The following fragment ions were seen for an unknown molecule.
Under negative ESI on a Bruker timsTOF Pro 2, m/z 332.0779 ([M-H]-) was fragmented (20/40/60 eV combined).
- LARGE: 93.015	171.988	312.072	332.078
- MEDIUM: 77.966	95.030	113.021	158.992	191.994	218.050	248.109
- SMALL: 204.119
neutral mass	333.0846
precursor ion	C14H16F2NO4S-
fragments	312.072 C14H15FNO4S-; 191.994 C6H4F2NO2S-; 171.988 C6H3FNO2S-
neutral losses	FH (hydrogen fluoride) to 312.072
formula	C14H17F2NO4S
rdbe	6
groups	carboxylic acid, sulfonamide, benzene ring, aryl fluoride
smiles	O=C(O)C1CCC(CNS(=O)(=O)c2c(F)cccc2F)CC1
